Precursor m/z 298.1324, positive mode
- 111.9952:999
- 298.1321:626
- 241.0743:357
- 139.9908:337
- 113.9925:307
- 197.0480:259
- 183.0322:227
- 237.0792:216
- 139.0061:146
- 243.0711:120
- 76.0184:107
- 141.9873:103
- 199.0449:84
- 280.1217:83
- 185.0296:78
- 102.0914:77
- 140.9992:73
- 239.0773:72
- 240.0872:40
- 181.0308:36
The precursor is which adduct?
[M+H]+
What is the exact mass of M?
297.1244
Possible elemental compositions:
C14H20ClN3O2 (+2.4 ppm), C12H25ClNO3P (-3.1 ppm), C9H21Cl2N7 (+5.3 ppm), C7H14F3N9O (-7.5 ppm); 28 CHNOPSFCl formulas within 10 ppm
Based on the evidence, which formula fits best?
C14H20ClN3O2
Please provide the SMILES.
c1(Cl)ccc(C(=O)N2CC(C)N(CCO)C(C)C2)nc1
Instrument:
Bruker timsTOF Pro 2
Collision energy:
stepped 20/40/60 eV
Collision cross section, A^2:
169.6
